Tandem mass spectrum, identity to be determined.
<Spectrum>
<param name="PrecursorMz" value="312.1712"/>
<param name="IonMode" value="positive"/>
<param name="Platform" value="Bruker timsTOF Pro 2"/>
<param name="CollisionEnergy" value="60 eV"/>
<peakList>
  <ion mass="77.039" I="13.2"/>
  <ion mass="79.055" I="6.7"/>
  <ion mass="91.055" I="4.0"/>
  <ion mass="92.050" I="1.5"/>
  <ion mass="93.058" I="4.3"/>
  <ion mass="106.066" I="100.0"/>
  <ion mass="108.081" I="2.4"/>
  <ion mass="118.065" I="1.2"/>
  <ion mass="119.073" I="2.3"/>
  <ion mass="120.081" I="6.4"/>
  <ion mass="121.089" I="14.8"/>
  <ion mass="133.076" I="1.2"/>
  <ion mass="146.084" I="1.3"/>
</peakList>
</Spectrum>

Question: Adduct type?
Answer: [M+H]+
Question: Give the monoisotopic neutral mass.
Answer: 311.1634
Question: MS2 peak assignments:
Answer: 121.089 C8H11N+, 106.066 C7H8N+, 77.039 C6H5+
Question: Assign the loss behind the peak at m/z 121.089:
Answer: C10H11N2O2
Question: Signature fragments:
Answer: 77.039 = phenyl
Question: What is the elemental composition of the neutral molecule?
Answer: C18H21N3O2
Question: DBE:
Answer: 10
Question: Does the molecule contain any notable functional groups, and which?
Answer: aniline nitrogen; carbamate; benzene ring; pyridine
Question: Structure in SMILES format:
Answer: CCc1ccc(CNc2cccc(N3CCOC3=O)c2C)cn1
